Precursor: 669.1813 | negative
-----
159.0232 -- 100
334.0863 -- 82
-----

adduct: [2M-H]-
formula: C15H17N3O4S
fragments: 159.0232 C5H7N2O2S-
rdbe: 9
smiles: Cc1c(S(=O)(=O)N2CCc3ccccc3C2C(=O)O)cnn1C
instrument: Bruker timsTOF Pro 2
collision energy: 20 eV
ccs: 240.3
